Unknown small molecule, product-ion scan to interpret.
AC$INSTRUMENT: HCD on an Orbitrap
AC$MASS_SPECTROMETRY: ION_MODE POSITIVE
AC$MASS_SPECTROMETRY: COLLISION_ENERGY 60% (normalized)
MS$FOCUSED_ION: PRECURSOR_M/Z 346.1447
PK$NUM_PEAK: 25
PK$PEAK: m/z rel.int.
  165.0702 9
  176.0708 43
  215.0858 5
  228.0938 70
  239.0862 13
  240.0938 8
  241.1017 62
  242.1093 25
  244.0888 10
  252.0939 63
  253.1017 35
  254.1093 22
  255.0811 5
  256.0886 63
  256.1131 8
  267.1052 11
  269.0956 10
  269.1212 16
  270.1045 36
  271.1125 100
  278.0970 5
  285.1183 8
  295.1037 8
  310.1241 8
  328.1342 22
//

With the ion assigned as [M+H]+, the free molecule has mass 346.1447 - 1.0073 = 345.1374.
With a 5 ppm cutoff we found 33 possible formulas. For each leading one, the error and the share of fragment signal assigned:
C22H19NO3 +2.7 ppm, 96%
C14H20F5NO3 +3.2 ppm, 88%
C12H17F2N7O3 +3.9 ppm, 96%
C14H23N3O5S +4.6 ppm, 94%
Coverage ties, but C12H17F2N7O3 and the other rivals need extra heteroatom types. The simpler C22H19NO3 is right (+2.7 ppm; RDBE 14).
Interpreting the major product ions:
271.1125 C20H15O+, loss of C2H5NO2
270.1045 C20H14O+, loss of C2H6NO2
254.1093 C20H14+, loss of C2H6NO3
253.1017 C20H13+, loss of C2H7NO3
252.0939 C20H12+, loss of C2H8NO3
242.1093 C19H14+, loss of C3H6NO3
241.1017 C19H13+, loss of C3H7NO3
228.0938 C18H12+, loss of C4H8NO3
176.0708 C10H10NO2+, loss of C12H10O
Answer: HDAC8-IN-1; C22H19NO3; COc1ccc(C=CC(=O)NO)c(-c2ccc(-c3ccccc3)cc2)c1
